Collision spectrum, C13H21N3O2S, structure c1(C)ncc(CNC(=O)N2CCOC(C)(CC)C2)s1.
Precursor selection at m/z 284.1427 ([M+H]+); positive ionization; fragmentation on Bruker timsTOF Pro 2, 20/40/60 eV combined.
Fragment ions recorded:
Small peaks, 0-5%	156.1025
Mid-size peaks, 5-30%	100.0221, 112.0222, 113.0300, 130.1234, 157.0246
Big peaks, 30-100%	155.0283, 284.1432
CCS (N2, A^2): 171.1
